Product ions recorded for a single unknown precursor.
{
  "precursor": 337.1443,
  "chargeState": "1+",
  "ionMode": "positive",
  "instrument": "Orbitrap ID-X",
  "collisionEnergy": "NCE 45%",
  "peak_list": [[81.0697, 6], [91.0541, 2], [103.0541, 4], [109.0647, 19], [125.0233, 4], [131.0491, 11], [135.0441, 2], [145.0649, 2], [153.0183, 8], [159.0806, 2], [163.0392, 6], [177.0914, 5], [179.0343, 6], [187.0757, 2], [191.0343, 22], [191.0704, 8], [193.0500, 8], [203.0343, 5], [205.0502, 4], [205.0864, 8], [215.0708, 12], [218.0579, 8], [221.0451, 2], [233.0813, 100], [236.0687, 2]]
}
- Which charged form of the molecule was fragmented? [M+H]+
- Chemical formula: C21H20O4
- Structural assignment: COc1cc2c(c3c1C(=O)CC(c1ccccc1)O3)C1C(O2)C1(C)C
